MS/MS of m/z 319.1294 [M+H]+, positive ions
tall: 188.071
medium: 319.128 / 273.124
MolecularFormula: C16H18N2O5
Peak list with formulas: 273.124 C15H17N2O3+; 188.071 C11H10NO2+
Determine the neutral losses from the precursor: CH2O2 (formic acid (or H2O + CO)) to 273.124
Translate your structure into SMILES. O=C(O)C1CN(C(=O)c2cccc(N3CCCC3=O)c2)CCO1
Which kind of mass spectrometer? Bruker timsTOF Pro 2
Collision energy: 20 eV
Collision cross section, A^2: 167.2
